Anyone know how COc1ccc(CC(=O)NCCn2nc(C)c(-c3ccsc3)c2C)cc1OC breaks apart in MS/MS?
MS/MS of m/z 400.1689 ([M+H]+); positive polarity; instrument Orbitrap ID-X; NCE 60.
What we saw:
S (over 30%): 151.0752 [C9H11O2+]
M (5 to 30%): 179.0638 [C9H11N2S+], 222.1123 [C12H16NO3+]
W (up to 5%): 44.0494 [C2H6N+], 91.0539 [C7H7+], 136.0516, 149.0958, 159.0914, 175.0864, 205.0795 [C11H13N2S+]
